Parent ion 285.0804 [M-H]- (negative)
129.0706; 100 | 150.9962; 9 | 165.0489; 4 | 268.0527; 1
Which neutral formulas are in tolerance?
C16H15ClN2O (+1.3 ppm), C11H15ClF4N2 (+5.9 ppm), C17H10N4O (+7.7 ppm), C9H9F3N8 (-8.9 ppm); 39 CHNOPSFCl formulas within 10 ppm
Chemical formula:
C16H15ClN2O
Index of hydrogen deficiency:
10
Substructures:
amide, benzene ring, pyridine, aryl chloride
Please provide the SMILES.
O=C(Nc1ccncc1)C1(c2ccccc2Cl)CCC1
Instrument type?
Bruker timsTOF Pro 2
Collision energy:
40 eV
